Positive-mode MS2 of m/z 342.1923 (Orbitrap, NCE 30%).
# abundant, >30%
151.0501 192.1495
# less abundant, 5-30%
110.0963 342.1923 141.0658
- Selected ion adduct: [M+H]+
- Which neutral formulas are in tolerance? C18H23N5O2 (-0.4 ppm), C15H27ClF3N3 (+1.4 ppm), C13H24ClN9 (+2.1 ppm), C13H23F4N5O (+3.4 ppm), C15H29F2NO3S (+4.1 ppm); 15 CHNOPSFCl formulas within 5 ppm
- Candidate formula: C18H23N5O2
- Index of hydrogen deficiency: 10
- What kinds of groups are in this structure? amide, piperidine, pyrrolidine, pyrazole, pyrimidine
- Proposed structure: Cc1cnn(C2CC3CCC(C2)N3C(=O)Cn2cnc(C)cc2=O)c1
